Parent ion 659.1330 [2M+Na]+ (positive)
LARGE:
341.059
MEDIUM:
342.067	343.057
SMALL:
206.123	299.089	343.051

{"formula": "C12H18N2O4S2", "precursor_ion": "C24H36N4NaO8S4+", "instrument": "Bruker timsTOF Pro 2", "collision_energy": "20/40/60 eV combined", "ccs": "246.6"}
